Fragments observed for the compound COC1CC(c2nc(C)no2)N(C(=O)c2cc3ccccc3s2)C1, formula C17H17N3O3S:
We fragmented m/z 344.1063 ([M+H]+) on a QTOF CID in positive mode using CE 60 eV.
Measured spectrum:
m/z 133.011, 1.00 "C8H5S+"; 161.006, 1.00 "C9H5OS+"; 89.039, 0.75; 163.002, 0.05; 135.008, 0.04.
